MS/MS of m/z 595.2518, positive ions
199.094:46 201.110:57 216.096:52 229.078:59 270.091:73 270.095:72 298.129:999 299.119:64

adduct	[2M+H]+
neutral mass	297.1226
formula	C15H15N5O2
instrument	Bruker timsTOF Pro 2
collision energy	40 eV
ccs	240.2
